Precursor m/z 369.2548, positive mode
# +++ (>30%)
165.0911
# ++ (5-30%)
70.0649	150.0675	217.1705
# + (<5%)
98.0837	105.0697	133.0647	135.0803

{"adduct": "[M+H]+", "candidate_formulas": "C13H33FN8OS (-1.9 ppm), C14H34FN6O2P (+2.8 ppm), C23H32N2O2 (+3.1 ppm), C15H36N4O4S (+4.9 ppm); 17 CHNOPSFCl formulas within 5 ppm", "formula": "C23H32N2O2", "rdbe": "9", "smiles": "COc1ccc(CCN2CCN(CCCc3ccccc3)CC2)cc1OC", "name": "Cutamesine", "instrument": "Orbitrap ID-X", "collision_energy": "NCE 45%"}
